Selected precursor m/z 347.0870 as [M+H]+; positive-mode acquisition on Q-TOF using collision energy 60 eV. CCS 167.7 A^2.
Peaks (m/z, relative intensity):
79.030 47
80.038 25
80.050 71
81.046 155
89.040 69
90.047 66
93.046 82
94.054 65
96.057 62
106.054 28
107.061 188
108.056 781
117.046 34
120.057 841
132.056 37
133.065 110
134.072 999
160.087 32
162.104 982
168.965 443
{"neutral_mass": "346.0793", "precursor_ion": "C16H20BrN4+", "formula": "C16H19BrN4", "rdbe": "9", "groups": "secondary amine; aniline nitrogen; benzene ring; piperidine; aryl bromide", "smiles": "Brc1ccccc1CNC1CCCN(c2cccnn2)C1"}
